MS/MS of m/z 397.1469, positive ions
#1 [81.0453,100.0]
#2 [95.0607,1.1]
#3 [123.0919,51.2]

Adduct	[M+H]+
Formula	C18H25ClN4O2S
Precursor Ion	C18H26ClN4O2S+
Fragments	123.0919 C7H11N2+; 81.0453 C4H5N2+
Smiles	CCCn1cc(CN2CCCN(S(=O)(=O)c3ccccc3Cl)CC2)cn1
Instrument	Bruker timsTOF Pro 2
Collision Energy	60 eV
Ccs	190.0
